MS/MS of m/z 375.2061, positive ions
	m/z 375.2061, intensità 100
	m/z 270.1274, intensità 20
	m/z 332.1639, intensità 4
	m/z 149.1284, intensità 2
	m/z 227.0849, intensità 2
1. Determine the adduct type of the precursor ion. [M+H]+
2. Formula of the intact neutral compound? C16H30N4O4S
3. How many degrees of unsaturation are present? 4
4. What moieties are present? amide, primary amine, urea, thioether
5. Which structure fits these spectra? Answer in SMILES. NCCOCCOCCNC(=O)CCCCC1SCC2NC(=O)NC21
6. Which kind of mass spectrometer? Orbitrap ID-X
7. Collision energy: NCE 20
